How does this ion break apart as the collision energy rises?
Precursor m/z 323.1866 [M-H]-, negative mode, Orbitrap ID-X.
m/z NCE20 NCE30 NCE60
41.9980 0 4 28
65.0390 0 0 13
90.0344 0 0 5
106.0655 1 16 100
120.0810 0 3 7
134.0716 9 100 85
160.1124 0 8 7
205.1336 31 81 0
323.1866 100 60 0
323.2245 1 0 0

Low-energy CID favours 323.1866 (C19H23N4O-), whereas high-energy CID favours 106.0655 (C7H8N-).
Fragment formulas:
205.1336 C12H17N2O-, 134.0716 C7H8N3-, 106.0655 C7H8N-, 41.9980 CNO-
Elemental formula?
C19H24N4O
Q: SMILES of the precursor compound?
CCC(Nc1ccc(C)cc1C)C(=O)NN=Cc1cccc(C)n1
